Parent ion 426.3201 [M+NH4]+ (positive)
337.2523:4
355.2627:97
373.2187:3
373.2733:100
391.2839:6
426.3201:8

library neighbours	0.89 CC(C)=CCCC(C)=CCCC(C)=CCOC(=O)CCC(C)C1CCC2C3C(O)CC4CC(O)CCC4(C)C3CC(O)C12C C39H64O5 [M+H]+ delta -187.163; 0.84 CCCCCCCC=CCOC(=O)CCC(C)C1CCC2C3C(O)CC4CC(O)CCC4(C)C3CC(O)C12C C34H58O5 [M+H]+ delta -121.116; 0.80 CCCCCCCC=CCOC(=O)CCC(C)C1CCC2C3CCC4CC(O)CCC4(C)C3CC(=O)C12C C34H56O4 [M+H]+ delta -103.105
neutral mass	408.2876
candidate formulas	C25H41FOS (+0.1 ppm), C18H33FN10 (-2.7 ppm), C24H40O5 (-3.2 ppm), C17H40N6O3S (-4.9 ppm); 14 CHNOPSFCl formulas within 5 ppm
formula	C24H40O5
fragments	391.2839 C24H39O4+, 373.2733 C24H37O3+, 355.2627 C24H35O2+, 337.2523 C24H33O+
np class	Terpenoids > Steroids > Cholane steroids
smiles	CC(CCC(=O)O)C1CCC2C3C(O)CC4CC(O)CCC4(C)C3CC(O)C12C
name	cholic acid
reported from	Homo sapiens, Caenorhabditis elegans
instrument	Orbitrap ID-X
collision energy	NCE 15
